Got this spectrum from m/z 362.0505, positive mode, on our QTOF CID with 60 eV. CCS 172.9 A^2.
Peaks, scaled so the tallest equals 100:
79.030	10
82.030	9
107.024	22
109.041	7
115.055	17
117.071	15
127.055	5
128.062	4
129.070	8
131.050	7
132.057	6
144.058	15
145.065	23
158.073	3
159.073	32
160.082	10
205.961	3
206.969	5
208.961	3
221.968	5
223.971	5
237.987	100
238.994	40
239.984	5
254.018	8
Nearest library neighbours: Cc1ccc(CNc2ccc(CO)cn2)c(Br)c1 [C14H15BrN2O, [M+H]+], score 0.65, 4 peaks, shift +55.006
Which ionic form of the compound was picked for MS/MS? [M+H]+
Formula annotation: C16H16BrN3O2
The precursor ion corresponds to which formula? C16H17BrN3O2+
What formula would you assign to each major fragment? 238.994 C10H10BrNO+, 237.987 C10H9BrNO+, 145.065 C10H9O+
Substructures: amide, methoxy, benzene ring, pyrrolidine, pyrimidine, aryl bromide
Enter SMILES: COc1ccc(Br)cc1C1CCCN1C(=O)c1cncnc1
